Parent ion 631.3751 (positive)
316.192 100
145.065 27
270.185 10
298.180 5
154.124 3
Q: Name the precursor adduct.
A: [2M+H]+
Q: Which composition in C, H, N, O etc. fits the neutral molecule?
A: C19H25NO3
Q: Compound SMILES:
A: C(=O)(c1cccc(C2CC2)c1)N1CCCC(C(C)(C)C(=O)O)C1
Q: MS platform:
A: Bruker timsTOF Pro 2
Q: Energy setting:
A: 40 eV
Q: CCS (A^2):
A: 254.1
